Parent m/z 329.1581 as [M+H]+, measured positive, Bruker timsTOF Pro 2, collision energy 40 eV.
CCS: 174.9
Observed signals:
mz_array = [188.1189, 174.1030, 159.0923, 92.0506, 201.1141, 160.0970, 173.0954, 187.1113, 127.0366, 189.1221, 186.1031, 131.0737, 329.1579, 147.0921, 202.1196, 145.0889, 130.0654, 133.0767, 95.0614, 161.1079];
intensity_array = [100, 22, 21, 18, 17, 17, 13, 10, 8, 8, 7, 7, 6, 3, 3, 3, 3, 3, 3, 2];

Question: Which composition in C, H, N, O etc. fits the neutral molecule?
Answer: C18H18F2N4
Question: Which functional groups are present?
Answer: secondary amine, benzene ring, pyridine, pyrazole, aryl fluoride
Question: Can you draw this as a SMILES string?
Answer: Cc1cc(C)n(-c2ccc(CNCc3cc(F)ccc3F)cn2)n1
